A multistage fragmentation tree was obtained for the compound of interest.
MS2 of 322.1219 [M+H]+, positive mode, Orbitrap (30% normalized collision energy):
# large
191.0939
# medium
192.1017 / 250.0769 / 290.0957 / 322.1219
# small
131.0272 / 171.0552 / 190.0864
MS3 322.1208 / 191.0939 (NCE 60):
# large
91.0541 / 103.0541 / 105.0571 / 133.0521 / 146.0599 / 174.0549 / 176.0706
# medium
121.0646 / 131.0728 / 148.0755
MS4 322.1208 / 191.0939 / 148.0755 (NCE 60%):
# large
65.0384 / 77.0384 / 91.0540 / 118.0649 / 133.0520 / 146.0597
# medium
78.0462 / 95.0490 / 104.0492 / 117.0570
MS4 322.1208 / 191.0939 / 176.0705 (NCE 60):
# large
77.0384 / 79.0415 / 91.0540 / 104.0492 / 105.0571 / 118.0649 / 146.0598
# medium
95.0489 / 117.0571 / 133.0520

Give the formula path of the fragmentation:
C15H20N3O3S+, minus C4H7N2OS gives C11H13NO2+, minus C2H3O gives C9H10NO+
C15H20N3O3S+, minus C4H7N2OS gives C11H13NO2+, minus CH3 gives C10H10NO2+
{"formula": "C15H19N3O3S", "smiles": "COCc1nsc(N2CCc3cc(OC)c(OC)cc3C2)n1"}
